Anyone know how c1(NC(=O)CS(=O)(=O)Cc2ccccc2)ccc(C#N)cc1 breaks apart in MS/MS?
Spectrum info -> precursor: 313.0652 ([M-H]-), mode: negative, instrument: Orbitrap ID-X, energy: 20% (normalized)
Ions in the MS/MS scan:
Intense (above 30% of base peak): 169.0330 [C8H9O2S-], 63.9625 [O2S-]
Moderate (5-30%): 313.0657 [C16H13N2O3S-], 195.0125 [C9H7O3S-], 105.0713
